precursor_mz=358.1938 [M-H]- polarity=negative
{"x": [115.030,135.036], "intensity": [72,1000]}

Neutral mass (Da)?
359.2009
Which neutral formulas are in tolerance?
C20H26FN3O2 (+0.5 ppm), C13H26FN9S (-1.4 ppm), C14H32Cl2FN5 (-2.2 ppm), C15H26F5N3O (+4.1 ppm), C13H23F2N9O (+4.8 ppm); 20 CHNOPSFCl formulas within 5 ppm
What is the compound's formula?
C20H26FN3O2
Report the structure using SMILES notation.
COC1CCCC1CNC(=O)C1CCN(c2ccc(C#N)cc2F)CC1
Instrument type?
Orbitrap ID-X
Collision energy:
60% (normalized)
